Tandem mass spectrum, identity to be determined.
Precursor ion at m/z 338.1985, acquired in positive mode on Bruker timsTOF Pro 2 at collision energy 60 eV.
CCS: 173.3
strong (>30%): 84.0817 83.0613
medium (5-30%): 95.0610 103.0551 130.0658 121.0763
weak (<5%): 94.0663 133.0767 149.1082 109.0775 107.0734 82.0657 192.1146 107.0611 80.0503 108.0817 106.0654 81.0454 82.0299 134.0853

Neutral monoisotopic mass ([M+H]+): 338.1985 - 1.0073 = 337.1912 Da
22 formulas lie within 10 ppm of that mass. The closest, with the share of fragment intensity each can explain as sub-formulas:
C16H24FN5O2 -0.5 ppm, 100%
C17H28N3O2P -2.0 ppm, 100%
C18H28ClN3O -2.6 ppm, 100%
C19H23N5O +2.9 ppm, 100%
Candidate C19H23N5O preferred (+2.9 ppm, RDBE 11); candidates such as C16H24FN5O2 achieve the same coverage only with more heteroatom kinds.
Interpretation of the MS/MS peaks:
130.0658 C9H8N+, loss of C10H16N4O
121.0763 C7H9N2+, loss of C12H15N3O
103.0551 C8H7+, loss of C11H17N5O
95.0610 C5H7N2+, loss of C14H17N3O
94.0663 C6H8N+, loss of C13H16N4O
84.0817 C5H10N+, loss of C14H14N4O; tetrahydropyridinium (piperidine type)
83.0613 C4H7N2+, loss of C15H17N3O
Explained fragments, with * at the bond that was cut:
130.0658 *CCc1cccc(C#N)c1
121.0763 *CCC(*)c1ccnn1C
103.0551 *CCc1cccc(*)c1
95.0610 *C(*)c1ccnn1C
The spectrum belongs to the C19H23N5O compound Cn1nccc1C1CCCCN1C(=O)NCCc1cccc(C#N)c1.
